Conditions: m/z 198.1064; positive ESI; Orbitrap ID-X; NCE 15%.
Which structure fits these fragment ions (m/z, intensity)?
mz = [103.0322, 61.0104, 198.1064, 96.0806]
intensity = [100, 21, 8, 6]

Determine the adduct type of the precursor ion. [M+H]+. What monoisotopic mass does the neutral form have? 197.0987. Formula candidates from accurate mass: C9H15N3S (+2.3 ppm), C6H16FN3OS (-3.5 ppm), C8H17ClFNO (+4.3 ppm). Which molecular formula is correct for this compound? C9H15N3S. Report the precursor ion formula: C9H16N3S+. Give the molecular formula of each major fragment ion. 103.0322 C3H7N2S+, 96.0806 C6H10N+. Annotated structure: C#CC(C)(C)N1CN=C(SC)NC1.
